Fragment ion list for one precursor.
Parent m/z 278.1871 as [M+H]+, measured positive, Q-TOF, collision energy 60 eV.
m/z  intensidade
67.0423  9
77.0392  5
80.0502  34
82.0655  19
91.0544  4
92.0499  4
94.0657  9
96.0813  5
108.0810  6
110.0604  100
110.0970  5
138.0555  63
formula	C15H23N3O2
smiles	CCCc1nc(C(=O)N2CCC3CNCC3CC2)co1
name	4-[(3aR,8aS)-decahydropyrrolo[3,4-d]azepine-6-carbonyl]-2-propyl-1,3-oxazole
